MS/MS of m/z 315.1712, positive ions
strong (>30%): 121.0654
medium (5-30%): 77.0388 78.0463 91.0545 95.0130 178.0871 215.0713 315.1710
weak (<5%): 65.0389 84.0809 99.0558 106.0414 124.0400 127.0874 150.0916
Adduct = [M+H-H2O]+
Formula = C18H24N2O4
Diagnostic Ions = 91.0545 = benzyl/tropylium; 77.0388 = phenyl
Groups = amide; tertiary amine; benzene ring; piperazine
Smiles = c12ccc(CN3CCN(C(=O)C4COCCO4)CC3)cc1CCO2
Instrument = Bruker timsTOF Pro 2
Collision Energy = stepped 20/40/60 eV
Ccs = 175.4
